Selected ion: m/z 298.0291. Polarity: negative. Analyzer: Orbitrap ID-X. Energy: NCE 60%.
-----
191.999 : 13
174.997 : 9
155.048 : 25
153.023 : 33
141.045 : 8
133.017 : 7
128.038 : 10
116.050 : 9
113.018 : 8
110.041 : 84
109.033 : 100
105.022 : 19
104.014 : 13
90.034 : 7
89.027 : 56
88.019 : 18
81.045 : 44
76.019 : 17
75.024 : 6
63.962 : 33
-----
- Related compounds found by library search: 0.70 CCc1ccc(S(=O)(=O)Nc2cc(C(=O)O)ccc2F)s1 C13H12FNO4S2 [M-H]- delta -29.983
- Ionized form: [M-H]-
- Computed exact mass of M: 299.0376
- Formula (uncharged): C11H10FN3O4S
- What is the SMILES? Cn1cc(S(=O)(=O)Nc2ccc(C(=O)O)cc2F)cn1
